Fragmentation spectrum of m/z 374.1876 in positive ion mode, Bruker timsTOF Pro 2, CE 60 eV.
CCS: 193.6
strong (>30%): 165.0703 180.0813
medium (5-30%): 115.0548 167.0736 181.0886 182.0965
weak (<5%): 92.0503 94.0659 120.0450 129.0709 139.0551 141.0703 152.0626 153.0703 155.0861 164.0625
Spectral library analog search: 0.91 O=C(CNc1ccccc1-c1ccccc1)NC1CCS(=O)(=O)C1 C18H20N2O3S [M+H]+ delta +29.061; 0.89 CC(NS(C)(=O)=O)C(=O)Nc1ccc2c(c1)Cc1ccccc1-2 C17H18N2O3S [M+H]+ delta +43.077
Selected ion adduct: [M+H]+
Which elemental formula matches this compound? C23H23N3O2
Main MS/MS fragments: 182.0965 C13H12N+; 181.0886 C13H11N+; 180.0813 C13H10N+; 167.0736 C12H9N+; 165.0703 C13H9+
Moieties: amide; aniline nitrogen; benzene ring
What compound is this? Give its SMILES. CCNC(=O)c1cccc(NC(=O)CNc2ccccc2-c2ccccc2)c1
